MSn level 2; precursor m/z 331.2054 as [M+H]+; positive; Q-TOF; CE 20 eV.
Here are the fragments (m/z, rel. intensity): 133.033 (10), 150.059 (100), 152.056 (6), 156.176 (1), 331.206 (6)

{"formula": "C16H30N2O3S", "smiles": "CC(CCC1CCCCC1)NC(=O)NCC1CCS(=O)(=O)C1", "name": "1-(4-cyclohexylbutan-2-yl)-3-[(1,1-dioxo-1lambda6-thiolan-3-yl)methyl]urea"}
